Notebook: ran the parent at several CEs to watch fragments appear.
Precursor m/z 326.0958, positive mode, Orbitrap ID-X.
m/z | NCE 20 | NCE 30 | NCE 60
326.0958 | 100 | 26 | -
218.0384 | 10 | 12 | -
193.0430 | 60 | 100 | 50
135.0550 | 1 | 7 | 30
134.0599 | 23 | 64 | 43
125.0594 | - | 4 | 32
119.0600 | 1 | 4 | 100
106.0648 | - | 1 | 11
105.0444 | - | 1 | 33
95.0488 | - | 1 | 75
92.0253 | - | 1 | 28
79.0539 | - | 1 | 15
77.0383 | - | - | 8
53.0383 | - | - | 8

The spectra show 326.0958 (C17H16N3O2S+) as the strongest signal at low energy, with 119.0600 (C7H7N2+) taking its place at high energy.
Q: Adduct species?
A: [M+H]+
Q: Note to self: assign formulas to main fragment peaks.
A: 218.0384 C10H8N3OS+; 193.0430 C9H9N2OS+; 134.0599 C8H8NO+; 119.0600 C7H7N2+; 106.0648 C7H8N+; 95.0488 C6H7O+; 79.0539 C6H7+
Q: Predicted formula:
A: C17H15N3O2S
Q: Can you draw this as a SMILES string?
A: COc1ccc(C=NN=C2SCC(=O)N2c2ccccc2)cc1
